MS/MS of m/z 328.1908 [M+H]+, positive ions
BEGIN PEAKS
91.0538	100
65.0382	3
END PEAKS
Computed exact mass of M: 327.1834. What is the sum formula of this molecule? C20H25NO3. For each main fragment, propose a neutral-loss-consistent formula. 91.0538 C7H7+. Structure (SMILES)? OCC1CN(Cc2ccccc2)CC(COCc2ccccc2)O1. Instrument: Orbitrap ID-X. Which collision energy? NCE 60%.
